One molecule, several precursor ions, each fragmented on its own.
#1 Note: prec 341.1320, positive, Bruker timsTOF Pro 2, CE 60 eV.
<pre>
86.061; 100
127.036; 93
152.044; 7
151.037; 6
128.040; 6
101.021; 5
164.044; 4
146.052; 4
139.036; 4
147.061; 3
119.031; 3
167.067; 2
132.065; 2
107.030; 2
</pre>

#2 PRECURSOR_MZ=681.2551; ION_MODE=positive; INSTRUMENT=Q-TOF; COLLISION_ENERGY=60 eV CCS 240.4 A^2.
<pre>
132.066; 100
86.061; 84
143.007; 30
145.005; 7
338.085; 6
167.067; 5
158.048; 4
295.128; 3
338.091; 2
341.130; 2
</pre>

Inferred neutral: 340.1247 from 341.1320 as [M+H]+; 340.1239 from 681.2551 as [2M+H]+
FORMULA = C16H18F2N2O4
FRAGMENTS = from the [M+H]+ precursor, 164.044 C10H6F2+; 152.044 C9H6F2+; 151.037 C9H5F2+; 127.036 C7H5F2+; 86.061 C4H8NO+
SMILES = O=C(O)C1CN(C(=O)NC2CC(c3cc(F)cc(F)c3)C2)CCO1
